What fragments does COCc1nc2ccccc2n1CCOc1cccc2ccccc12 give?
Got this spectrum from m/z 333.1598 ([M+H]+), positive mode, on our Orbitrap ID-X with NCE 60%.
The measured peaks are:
**big peaks, above 30% of base peak** 147.0551	157.0760	175.0866
**mid-size peaks, 5-30%** 91.0540	119.0601	131.0602	141.0697	221.1077
